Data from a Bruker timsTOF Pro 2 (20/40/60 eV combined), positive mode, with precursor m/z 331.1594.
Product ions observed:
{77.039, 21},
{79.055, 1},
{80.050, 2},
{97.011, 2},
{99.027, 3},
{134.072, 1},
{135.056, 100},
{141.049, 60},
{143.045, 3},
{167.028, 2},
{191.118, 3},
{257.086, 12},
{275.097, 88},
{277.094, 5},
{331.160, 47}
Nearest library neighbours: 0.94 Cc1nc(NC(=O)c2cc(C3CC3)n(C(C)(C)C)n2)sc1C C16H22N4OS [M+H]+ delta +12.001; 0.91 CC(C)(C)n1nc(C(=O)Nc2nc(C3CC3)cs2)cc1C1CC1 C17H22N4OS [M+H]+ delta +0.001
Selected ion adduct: [M+H]+
Calculate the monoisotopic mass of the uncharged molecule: 330.1514
Candidate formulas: C14H23FN4O2S (-1.4 ppm), C17H22N4OS (+2.1 ppm), C14H20F6N2 (-2.9 ppm), C14H26N4OS2 (-8.1 ppm), C13H24F2O7 (+9.4 ppm); 45 CHNOPSFCl formulas within 10 ppm
Which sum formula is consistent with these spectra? C17H22N4OS
Annotated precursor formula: C17H23N4OS+
Assign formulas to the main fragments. 275.097 C13H15N4OS+; 257.086 C13H13N4S+; 191.118 C11H15N2O+; 141.049 C6H9N2S+; 135.056 C7H7N2O+
Output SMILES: c1c(C(=O)Nc2nc3c(s2)CCC3)nn(C(C)(C)C)c1C1CC1
